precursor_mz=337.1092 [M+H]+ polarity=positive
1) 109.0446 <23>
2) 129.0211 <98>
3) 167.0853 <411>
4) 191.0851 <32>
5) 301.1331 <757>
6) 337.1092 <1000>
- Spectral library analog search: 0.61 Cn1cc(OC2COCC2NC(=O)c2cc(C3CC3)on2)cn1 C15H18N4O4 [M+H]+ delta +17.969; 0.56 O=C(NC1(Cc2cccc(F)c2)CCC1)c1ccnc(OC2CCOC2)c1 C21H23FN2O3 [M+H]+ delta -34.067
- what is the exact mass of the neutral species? 336.1029
- Chemical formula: C20H17ClN2O
- What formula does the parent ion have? C20H18ClN2O+
- Major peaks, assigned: 301.1331 C20H17N2O+, 191.0851 C15H11+, 167.0853 C13H11+, 129.0211 C5H6ClN2+
- Double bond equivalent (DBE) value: 13
- Which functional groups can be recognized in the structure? amide, benzene ring, pyridine, aryl chloride
- Compound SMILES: O=C(CC(c1ccccc1)c1ccccc1)Nc1cccnc1Cl
- Instrument: Orbitrap ID-X
- Collision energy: NCE 20%
